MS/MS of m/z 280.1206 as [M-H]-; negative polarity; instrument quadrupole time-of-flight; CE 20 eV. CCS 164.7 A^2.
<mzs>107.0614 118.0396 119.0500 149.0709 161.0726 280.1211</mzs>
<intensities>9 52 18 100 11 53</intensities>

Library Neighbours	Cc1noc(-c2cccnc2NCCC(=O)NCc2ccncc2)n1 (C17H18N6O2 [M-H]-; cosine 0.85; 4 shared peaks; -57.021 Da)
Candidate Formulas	C7H17ClFN9 (-0.3 ppm), C15H15N5O (+0.8 ppm), C12H24FNOS2 (-1.6 ppm), C12H21F2NO2S (+6.3 ppm), C9H20ClN5O3 (+8.6 ppm); 18 CHNOPSFCl formulas within 10 ppm
Formula	C15H15N5O
Smiles	N#Cc1cccnc1NCCC(=O)NCc1ccccn1
